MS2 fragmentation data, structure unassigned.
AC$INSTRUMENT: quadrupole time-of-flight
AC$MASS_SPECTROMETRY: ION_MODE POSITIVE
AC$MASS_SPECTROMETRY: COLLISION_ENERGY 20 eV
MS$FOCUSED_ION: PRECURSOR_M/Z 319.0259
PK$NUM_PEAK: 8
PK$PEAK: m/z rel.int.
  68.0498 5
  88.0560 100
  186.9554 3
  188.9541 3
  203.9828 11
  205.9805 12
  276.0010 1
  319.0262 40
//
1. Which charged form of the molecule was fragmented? [M+H]+
2. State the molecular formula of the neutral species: C12H13BrF2N2O
3. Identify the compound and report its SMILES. O=C(NCc1cc(Br)ccc1F)C1CC(F)CN1
